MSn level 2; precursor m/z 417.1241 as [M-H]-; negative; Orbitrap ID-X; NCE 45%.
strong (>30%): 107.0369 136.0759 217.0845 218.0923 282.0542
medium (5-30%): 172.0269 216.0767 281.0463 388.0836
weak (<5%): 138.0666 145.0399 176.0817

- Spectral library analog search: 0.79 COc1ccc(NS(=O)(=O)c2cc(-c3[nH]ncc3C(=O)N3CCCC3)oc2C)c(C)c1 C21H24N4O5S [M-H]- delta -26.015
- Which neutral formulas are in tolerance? C19H22N4O5S (+0.7 ppm), C12H22N10O3S2 (-1.0 ppm), C14H26O14 (-2.1 ppm), C12H25ClF2N8S2 (+3.2 ppm), C18H27ClN2O5S (-3.7 ppm); 103 CHNOPSFCl formulas within 5 ppm
- Based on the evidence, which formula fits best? C19H22N4O5S
- Record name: 5-{4-[(4-ETHOXYPHENYL)SULFAMOYL]-5-METHYLFURAN-2-YL}-N,N-DIMETHYL-1H-PYRAZOLE-4-CARBOXAMIDE
- 2D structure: CCOc1ccc(NS(=O)(=O)c2cc(-c3[nH]ncc3C(=O)N(C)C)oc2C)cc1
